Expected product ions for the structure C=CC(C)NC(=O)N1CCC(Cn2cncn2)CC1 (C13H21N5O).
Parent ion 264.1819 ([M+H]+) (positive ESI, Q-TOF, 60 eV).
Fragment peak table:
strong: 98.097 [C6H12N+]. medium: 77.039 [C6H5+],79.055 [C6H7+]. weak: 69.071 [C5H9+],70.041 [C2H4N3+],70.066 [C4H8N+],81.071 [C6H9+].
